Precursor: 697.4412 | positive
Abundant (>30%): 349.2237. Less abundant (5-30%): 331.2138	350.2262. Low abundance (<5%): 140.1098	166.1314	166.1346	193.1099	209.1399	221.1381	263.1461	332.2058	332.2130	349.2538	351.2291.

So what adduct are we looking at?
[2M+H]+
Give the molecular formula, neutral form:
C18H28N4O3
Assign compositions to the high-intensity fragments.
349.2237 C18H29N4O3+, 331.2138 C18H27N4O2+
Detected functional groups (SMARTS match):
alcohol, urea, pyrazole
Structure, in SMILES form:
Cn1cc(NC(=O)NCC2CC3CC2C(O)C3O)c(C2CCCC2)n1
Instrument:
Bruker timsTOF Pro 2
CE:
40 eV
Collision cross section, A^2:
271.5
